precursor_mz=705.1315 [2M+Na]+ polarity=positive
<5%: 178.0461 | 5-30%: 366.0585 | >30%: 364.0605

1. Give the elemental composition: C13H15F4NO3S
2. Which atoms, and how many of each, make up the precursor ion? C26H30F8N2NaO6S2+
3. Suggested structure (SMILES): CC(c1ccc(F)cc1)S(=O)(=O)CC(=O)N(C)CC(F)(F)F
4. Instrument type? Bruker timsTOF Pro 2
5. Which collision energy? 20 eV
6. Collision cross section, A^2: 244.7
